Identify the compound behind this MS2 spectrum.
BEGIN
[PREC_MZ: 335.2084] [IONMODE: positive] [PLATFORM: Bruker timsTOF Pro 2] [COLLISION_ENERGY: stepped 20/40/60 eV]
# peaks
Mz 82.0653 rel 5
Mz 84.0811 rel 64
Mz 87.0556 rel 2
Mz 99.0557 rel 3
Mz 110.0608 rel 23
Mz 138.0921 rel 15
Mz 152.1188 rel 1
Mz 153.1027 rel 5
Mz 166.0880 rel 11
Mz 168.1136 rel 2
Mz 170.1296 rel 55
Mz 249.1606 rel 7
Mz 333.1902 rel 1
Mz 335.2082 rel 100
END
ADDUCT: [M+H]+
FORMULA: C17H26N4O3
GROUPS: amide; urea; piperidine
SMILES: CCc1noc(CC)c1CC(=O)N1CCCC(N2CCNC2=O)C1
